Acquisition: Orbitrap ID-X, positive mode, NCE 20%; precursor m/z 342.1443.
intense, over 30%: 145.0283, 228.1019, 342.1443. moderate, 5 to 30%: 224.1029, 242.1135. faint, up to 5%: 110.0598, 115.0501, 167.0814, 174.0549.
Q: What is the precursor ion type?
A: [M+H]+
Q: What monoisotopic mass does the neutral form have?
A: 341.1376
Q: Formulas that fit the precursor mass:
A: C18H19N3O4 (-1.6 ppm), C13H28ClN3OS2 (+2.3 ppm), C11H19N9O2S (-3.6 ppm); 28 CHNOPSFCl formulas within 5 ppm
Q: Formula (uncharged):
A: C18H19N3O4
Q: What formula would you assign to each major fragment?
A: 228.1019 C14H14NO2+; 224.1029 C10H14N3O3+; 145.0283 C9H5O2+
Q: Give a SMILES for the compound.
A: C1CC(N2CC(=O)N(C)C2=O)CCN1C(=O)c1cc2ccccc2o1
Q: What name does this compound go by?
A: 1-[1-(1-benzofuran-2-carbonyl)piperidin-4-yl]-3-methylimidazolidine-2,4-dione
